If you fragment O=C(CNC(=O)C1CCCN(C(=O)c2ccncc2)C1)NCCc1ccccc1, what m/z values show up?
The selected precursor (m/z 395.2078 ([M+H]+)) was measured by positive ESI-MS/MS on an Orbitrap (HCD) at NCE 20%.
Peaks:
intense (over 30%): 217.097 [C12H13N2O2+] 274.119 [C14H16N3O3+]
moderate (5 to 30%): 122.096 [C8H12N+] 246.124 [C13H16N3O2+] 395.207 [C22H27N4O3+]
faint (up to 5%): 105.070 [C8H9+] 106.029 [C6H4NO+] 179.118 [C10H15N2O+] 189.102 [C11H13N2O+]
